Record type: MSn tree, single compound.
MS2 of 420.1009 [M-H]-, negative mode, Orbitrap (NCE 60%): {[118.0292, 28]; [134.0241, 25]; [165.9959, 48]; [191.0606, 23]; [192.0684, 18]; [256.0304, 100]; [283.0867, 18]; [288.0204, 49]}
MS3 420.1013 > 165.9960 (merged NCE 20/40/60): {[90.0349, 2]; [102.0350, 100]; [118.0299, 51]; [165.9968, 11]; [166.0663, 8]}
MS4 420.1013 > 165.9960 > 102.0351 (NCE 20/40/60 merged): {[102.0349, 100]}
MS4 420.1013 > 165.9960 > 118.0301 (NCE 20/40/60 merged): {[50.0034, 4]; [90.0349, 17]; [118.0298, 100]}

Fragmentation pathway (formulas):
C22H18N3O4S- -(C15H14N2O2)-> C7H4NO2S- -(O2S)-> C7H4N-
C22H18N3O4S- -(C15H14N2O2)-> C7H4NO2S- -(OS)-> C7H4NO-
{"formula": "C22H19N3O4S", "smiles": "CCOc1ccccc1NC(=O)c1cccc(NS(=O)(=O)c2ccc(C#N)cc2)c1"}
